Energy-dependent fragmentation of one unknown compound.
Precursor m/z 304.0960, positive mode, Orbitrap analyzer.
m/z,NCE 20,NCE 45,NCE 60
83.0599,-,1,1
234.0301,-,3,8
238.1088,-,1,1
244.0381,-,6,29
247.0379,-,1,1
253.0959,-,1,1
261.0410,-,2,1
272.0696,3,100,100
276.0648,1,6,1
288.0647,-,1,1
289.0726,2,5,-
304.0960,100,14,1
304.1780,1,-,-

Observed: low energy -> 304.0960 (C14H15ClN5O+) base peak; high energy -> 272.0696 (C13H11ClN5+) base peak.
1. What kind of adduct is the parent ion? [M+H]+
2. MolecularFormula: C14H14ClN5O
3. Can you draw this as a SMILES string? CCn1cnc2c(Nc3cc(Cl)ccc3OC)ncnc21
